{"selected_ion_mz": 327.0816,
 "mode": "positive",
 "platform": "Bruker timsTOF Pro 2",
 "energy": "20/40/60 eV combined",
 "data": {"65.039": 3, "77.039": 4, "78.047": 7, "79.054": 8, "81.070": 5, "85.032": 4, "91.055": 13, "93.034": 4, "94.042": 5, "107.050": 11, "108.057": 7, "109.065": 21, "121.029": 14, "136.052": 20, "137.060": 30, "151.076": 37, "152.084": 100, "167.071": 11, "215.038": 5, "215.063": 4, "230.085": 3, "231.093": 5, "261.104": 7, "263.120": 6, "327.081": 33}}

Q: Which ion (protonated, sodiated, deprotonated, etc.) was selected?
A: [M+H]+
Q: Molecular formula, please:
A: C14H15FN2O4S
Q: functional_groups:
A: methoxy; aniline nitrogen; sulfonamide; benzene ring; pyridine; aryl fluoride
Q: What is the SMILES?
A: COc1cc(C)c(S(=O)(=O)Nc2ccc(F)cn2)cc1OC
Q: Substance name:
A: N-(5-fluoropyridin-2-yl)-4,5-dimethoxy-2-methylbenzene-1-sulfonamide
